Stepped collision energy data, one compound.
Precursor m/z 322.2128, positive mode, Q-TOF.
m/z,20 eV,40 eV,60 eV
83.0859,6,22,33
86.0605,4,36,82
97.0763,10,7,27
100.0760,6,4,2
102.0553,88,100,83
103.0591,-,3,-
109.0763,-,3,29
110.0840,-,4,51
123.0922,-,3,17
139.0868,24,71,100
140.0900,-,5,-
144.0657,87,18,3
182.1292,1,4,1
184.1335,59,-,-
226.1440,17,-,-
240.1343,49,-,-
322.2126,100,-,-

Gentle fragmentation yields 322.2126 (C17H28N3O3+) as the main ion, while stronger fragmentation makes 139.0868 (C7H11N2O+) the main ion.
{"adduct": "[M+H]+", "fragments": "240.1343 C11H18N3O3+, 226.1440 C12H20NO3+, 184.1335 C10H18NO2+, 144.0657 C6H10NO3+, 139.0868 C7H11N2O+, 123.0922 C7H11N2+, 110.0840 C6H10N2+, 109.0763 C6H9N2+", "formula": "C17H27N3O3", "name": "2-(cyclohexyloxy)-1-[3-(3,5-dimethyl-1H-pyrazol-4-yl)morpholin-4-yl]ethan-1-one", "smiles": "Cc1n[nH]c(C)c1C1COCCN1C(=O)COC1CCCCC1"}
